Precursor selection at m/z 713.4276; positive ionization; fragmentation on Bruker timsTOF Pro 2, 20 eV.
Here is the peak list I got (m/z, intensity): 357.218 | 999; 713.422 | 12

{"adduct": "[2M+H]+", "formula": "C21H28N2O3", "fragments": "357.218 C21H29N2O3+"}
